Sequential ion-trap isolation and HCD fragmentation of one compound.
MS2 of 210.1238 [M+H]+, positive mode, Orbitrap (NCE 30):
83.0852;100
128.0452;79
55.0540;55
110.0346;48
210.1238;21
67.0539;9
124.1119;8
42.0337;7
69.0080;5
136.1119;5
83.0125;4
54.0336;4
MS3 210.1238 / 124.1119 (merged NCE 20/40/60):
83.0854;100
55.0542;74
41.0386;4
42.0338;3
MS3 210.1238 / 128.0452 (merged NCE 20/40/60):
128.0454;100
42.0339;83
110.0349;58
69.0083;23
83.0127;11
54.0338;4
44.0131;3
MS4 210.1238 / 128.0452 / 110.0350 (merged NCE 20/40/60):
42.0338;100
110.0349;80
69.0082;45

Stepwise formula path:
C10H16N3O2+, minus C6H10 gives C4H6N3O2+, minus H2O gives C4H4N3O+
Elemental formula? C10H15N3O2. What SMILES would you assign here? Cc1c(C(=O)O)nnn1CC1CCCC1.
